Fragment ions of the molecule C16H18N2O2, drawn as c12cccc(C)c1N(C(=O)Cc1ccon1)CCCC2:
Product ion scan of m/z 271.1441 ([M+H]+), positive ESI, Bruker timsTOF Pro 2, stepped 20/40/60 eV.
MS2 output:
82.0295 22 C4H4NO+
120.0813 37 C8H10N+
132.0813 8 C9H10N+
146.0605 16 C9H8NO+
161.1202 7 C11H15N+
162.1282 44 C11H16N+
188.1075 32 C12H14NO+
271.1450 100 C16H19N2O2+
Ion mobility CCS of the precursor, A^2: 160.0
